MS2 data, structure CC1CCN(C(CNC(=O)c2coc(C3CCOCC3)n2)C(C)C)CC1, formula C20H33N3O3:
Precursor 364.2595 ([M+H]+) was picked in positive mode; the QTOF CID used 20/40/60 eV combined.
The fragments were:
150.056:42 152.072:50 180.067:567 197.093:132 198.080:77 209.093:148 265.156:173 364.260:999
Collision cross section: 199.0
